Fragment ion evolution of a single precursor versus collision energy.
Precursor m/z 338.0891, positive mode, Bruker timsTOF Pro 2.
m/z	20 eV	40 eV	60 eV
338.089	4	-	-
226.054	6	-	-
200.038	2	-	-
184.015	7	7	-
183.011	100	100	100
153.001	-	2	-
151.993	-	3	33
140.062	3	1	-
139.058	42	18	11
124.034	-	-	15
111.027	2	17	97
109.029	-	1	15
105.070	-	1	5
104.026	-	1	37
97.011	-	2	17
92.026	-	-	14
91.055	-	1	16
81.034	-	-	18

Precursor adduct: [M+H]+. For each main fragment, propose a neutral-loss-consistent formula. 183.011 C8H7O3S+, 151.993 C7H4O2S+, 139.058 C8H11S+, 124.034 C7H8S+, 111.027 C6H7S+, 104.026 C7H4O+, 97.011 C5H5S+. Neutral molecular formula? C16H19NO3S2. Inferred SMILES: Cc1ccc(CC(C)NC(=O)c2ccccc2S(C)(=O)=O)s1. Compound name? 2-methanesulfonyl-N-[1-(5-methylthiophen-2-yl)propan-2-yl]benzamide.
